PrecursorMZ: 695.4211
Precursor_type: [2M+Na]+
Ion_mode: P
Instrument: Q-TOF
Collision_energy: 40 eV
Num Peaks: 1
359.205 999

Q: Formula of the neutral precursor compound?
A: C17H28N4O3
Q: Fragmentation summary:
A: 359.205 C17H28N4NaO3+
Q: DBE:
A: 6
